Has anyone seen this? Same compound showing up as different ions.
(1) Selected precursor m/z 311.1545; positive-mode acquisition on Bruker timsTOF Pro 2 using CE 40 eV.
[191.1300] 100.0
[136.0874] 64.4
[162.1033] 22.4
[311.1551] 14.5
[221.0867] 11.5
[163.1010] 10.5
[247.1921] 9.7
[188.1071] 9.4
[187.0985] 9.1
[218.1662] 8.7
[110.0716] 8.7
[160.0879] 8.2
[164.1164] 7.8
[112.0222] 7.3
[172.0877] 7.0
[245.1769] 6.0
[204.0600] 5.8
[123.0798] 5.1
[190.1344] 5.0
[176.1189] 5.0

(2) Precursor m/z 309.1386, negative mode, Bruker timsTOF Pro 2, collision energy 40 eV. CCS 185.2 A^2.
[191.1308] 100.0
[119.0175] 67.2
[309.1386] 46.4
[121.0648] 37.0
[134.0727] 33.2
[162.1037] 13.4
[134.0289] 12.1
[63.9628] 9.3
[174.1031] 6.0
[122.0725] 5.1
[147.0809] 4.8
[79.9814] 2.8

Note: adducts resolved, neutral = 310.1472 from 311.1545 as [M+H]+; 310.1459 from 309.1386 as [M-H]-.
FORMULA	C14H22N4O2S
FRAGMENTS	from the [M-H]- precursor, 191.1308 C10H15N4-; 162.1037 C9H12N3-; 134.0727 C7H8N3-; 134.0289 C4H8NO2S-; 119.0175 C4H7O2S-
SMILES	CC1(S(=O)(=O)N2CCCC(c3n[nH]c(C4CC4)n3)C2)CC1
NAME	3-(5-cyclopropyl-1H-1,2,4-triazol-3-yl)-1-[(1-methylcyclopropyl)sulfonyl]piperidine
